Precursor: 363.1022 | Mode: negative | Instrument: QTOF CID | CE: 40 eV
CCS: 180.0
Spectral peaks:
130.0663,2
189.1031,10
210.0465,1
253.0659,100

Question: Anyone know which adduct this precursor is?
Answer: [M-H]-
Question: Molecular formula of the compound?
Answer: C17H20N2O5S
Question: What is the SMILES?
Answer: CC(=O)N1CCCc2cc(S(=O)(=O)NC3C=CC(C(=O)O)C3)ccc21
